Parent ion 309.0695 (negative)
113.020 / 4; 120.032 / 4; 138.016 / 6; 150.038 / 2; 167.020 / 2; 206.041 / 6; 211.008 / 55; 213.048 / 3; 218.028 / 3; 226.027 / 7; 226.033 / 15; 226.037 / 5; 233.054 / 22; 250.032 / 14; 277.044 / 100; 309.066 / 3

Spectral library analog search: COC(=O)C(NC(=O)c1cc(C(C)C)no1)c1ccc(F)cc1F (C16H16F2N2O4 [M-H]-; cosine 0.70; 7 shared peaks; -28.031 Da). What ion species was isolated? [M-H]-. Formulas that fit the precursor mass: C14H18ClF3S (-0.7 ppm), C14H12F2N2O4 (+0.8 ppm), C7H18ClF2N4O3P (-1.7 ppm), C12H12ClFN6O (+7.3 ppm), C15H19O3PS (-8.0 ppm); 68 CHNOPSFCl formulas within 10 ppm. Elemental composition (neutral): C14H12F2N2O4. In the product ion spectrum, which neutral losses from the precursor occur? CH4O (methanol) to 277.044. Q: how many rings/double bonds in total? 9. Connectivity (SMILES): Cc1cc(C(=O)NC(C(=O)OC)c2cc(F)ccc2F)on1. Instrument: Bruker timsTOF Pro 2. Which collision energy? 20 eV. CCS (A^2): 171.4.
